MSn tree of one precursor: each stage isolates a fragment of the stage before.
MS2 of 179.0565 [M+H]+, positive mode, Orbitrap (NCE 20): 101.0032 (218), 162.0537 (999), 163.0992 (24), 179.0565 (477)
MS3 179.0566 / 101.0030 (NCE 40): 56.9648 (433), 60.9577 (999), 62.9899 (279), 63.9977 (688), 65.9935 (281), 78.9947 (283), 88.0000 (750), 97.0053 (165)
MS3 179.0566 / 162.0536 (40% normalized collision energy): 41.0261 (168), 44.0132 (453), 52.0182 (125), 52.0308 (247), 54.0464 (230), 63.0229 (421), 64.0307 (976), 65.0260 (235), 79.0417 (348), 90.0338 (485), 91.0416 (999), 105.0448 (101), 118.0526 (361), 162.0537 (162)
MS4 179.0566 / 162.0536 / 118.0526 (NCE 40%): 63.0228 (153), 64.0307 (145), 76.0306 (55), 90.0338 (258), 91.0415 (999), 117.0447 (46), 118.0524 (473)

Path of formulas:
C7H7N4O2+, minus HO gives C7H6N4O+, minus N2O gives C7H6N2+
- Which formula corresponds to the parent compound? C7H6N4O2
- Name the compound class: Organoheterocyclic compounds > Triazines > Aminotriazines
- Assigned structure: c12ccccc1[n+]([O-])c(N)n[n+]2[O-]
- Proposed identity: Tirapazamine
